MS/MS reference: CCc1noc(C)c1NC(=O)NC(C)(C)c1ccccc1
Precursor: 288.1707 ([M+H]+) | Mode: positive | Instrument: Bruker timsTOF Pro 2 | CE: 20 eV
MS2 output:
72.0449	120
86.0606	27
91.0547	112
110.0604	129
115.0507	54
119.0858	999
127.0869	124
170.0929	358
CCS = 165.7
